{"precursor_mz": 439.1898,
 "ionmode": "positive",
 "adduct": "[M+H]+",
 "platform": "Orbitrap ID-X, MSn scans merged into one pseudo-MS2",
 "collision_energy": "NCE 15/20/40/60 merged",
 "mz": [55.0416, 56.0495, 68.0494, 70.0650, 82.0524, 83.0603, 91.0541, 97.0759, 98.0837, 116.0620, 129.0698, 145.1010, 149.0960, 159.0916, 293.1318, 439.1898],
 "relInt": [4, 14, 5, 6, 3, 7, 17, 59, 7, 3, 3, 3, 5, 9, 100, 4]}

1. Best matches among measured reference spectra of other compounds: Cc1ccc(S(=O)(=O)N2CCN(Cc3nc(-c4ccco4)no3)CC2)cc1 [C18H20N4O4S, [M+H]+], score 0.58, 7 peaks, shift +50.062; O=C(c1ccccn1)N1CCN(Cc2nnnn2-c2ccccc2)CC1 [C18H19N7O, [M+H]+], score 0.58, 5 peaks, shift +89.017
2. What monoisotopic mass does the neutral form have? 438.1838
3. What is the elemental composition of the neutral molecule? C22H26N6O2S
4. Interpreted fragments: 293.1318 C15H21N2O2S+; 98.0837 C5H10N2+; 97.0759 C5H9N2+; 91.0541 C7H7+; 56.0495 C3H6N+
5. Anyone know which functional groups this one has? tertiary amine; sulfonamide; benzene ring; piperazine
6. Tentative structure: O=S(=O)(c1ccc2c(c1)CCCC2)N1CCN(Cc2nnnn2-c2ccccc2)CC1
